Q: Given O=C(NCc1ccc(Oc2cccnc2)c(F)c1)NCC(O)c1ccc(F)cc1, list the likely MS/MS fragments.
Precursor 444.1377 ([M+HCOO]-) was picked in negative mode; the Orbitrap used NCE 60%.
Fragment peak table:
(44.9977, 100); (41.9981, 57) <CNO->; (136.0562, 40) <C8H7FN->; (95.0298, 18) <C6H4F->; (152.0511, 17) <C11H6N->; (137.0403, 6) <C8H6FO->; (139.0194, 5); (94.0293, 4) <C5H4NO->; (168.0450, 4) <C11H6NO->; (125.0403, 3) <C7H6FO->; (84.0083, 2)
